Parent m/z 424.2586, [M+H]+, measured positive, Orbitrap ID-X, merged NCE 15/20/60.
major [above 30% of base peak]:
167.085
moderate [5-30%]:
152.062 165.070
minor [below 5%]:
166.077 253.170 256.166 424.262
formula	C25H33N3O3
smiles	CCC(C)C(NC(=O)N1CCN(C(c2ccccc2)c2ccccc2)CC1)C(=O)OC
